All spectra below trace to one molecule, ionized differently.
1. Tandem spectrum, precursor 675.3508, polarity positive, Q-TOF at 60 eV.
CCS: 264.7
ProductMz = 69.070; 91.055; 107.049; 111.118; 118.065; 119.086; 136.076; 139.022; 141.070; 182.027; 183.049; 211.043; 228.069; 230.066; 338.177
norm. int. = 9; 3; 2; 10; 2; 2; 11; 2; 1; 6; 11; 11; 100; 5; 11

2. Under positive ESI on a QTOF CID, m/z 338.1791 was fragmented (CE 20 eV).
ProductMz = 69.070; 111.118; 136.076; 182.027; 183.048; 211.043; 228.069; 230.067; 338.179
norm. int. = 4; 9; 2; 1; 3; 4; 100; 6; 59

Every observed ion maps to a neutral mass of 337.1718 from 675.3508 as [2M+H]+, 337.1718 from 338.1791 as [M+H]+.
{"formula": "C18H27NO3S", "fragments": "from the [M+H]+ precursor, 228.069 C10H14NO3S+, 211.043 C10H11O3S+, 183.048 C9H11O2S+, 111.118 C8H15+, 69.070 C5H9+", "smiles": "c1cc(S(=O)(=O)CC)ccc1CC(=O)NC1C(C)CCCC1C", "name": "N-(2,6-dimethylcyclohexyl)-2-[4-(ethanesulfonyl)phenyl]acetamide"}
